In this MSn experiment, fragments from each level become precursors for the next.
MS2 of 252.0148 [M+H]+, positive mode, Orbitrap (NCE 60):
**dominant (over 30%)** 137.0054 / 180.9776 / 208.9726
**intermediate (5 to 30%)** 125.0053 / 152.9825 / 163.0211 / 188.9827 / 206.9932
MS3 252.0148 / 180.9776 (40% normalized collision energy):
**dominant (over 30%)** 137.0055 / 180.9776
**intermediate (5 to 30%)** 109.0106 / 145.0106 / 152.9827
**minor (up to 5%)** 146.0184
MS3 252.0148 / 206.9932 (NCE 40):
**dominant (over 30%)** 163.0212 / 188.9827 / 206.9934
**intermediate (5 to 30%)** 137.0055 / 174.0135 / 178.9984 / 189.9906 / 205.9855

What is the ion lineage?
C11H10NO2S2+, minus C3H5NO gives C8H5OS2+
C11H10NO2S2+, minus CH3NO gives C10H7OS2+
formula	C11H9NO2S2
smiles	O=C1NCCSc2c1sc1ccc(O)cc21
name	kb NB 142-70
